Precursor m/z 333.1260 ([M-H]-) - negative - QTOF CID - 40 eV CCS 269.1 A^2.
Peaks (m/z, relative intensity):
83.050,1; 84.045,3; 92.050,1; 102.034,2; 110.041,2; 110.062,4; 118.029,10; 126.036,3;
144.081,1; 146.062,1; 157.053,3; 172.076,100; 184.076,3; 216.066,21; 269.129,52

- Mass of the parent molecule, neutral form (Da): 334.1329
- Precursor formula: C17H18FN2O4-
- Determine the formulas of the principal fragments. 269.129 C16H17N2O2-, 216.066 C12H10NO3-, 172.076 C11H10NO-, 126.036 C6H5FNO-, 118.029 C7H4NO-, 110.062 C6H8NO-
- What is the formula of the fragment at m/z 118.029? C7H4NO-
- For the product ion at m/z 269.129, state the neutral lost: CHFO2
- Predicted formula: C17H19FN2O4
- How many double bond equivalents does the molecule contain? 9
- Does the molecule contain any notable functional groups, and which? carboxylic acid; amide; benzene ring; piperidine; aryl fluoride
- Structure, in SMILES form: O=C(O)c1ccc(NC(=O)C2CCCN(C(=O)C3CC3)C2)c(F)c1
- What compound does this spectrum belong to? 4-(1-cyclopropanecarbonylpiperidine-3-amido)-3-fluorobenzoic acid
